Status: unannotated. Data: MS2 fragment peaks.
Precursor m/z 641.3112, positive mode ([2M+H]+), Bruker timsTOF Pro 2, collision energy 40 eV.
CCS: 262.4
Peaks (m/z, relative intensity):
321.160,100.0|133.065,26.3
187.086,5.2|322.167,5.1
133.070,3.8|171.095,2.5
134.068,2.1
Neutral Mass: 320.1525
Precursor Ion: C40H41N4O4+
Formula: C20H20N2O2
Smiles: CCc1ccc(C(=O)N2CCC3(C2)C(=O)Nc2ccccc23)cc1
